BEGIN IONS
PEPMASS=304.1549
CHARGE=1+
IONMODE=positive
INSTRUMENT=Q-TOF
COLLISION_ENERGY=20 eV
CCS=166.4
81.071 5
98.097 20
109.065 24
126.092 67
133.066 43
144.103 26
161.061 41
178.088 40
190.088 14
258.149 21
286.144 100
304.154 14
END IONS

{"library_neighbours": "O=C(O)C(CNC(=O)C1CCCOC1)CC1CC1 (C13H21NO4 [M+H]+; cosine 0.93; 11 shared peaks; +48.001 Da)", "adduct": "[M+H]+", "formula": "C17H21NO4", "smiles": "O=C(O)C(CNC(=O)C1COc2ccccc2C1)CC1CC1"}
